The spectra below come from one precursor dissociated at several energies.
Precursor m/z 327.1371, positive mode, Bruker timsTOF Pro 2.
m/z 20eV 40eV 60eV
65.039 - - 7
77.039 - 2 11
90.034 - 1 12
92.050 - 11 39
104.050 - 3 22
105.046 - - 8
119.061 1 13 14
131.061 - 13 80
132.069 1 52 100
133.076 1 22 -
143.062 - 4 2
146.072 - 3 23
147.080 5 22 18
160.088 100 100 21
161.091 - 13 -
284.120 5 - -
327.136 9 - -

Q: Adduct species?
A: [M+H]+
Q: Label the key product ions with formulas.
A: 90.034 C6H4N+; 77.039 C6H5+
Q: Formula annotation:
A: C16H15FN6O
Q: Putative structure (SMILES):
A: Cc1nnnn1-c1cccc(NCC(=O)Nc2ccccc2F)c1
